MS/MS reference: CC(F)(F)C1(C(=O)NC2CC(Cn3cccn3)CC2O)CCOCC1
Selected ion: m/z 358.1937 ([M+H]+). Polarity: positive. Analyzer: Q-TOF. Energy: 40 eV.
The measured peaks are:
strong (>30%): 79.055 149.078 [C7H11F2O+] 69.046 [C3H5N2+] 81.071 [C6H9+] 129.072 [C7H10FO+] 340.184 [C17H24F2N3O2+]
medium (5-30%): 77.040 208.108 [C10H14N3O2+] 147.092 111.061 109.065 [C7H9O+] 122.060 [C7H8NO+] 190.098 [C10H12N3O+] 101.077 [C6H10F+] 165.103 272.145
CCS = 183.3
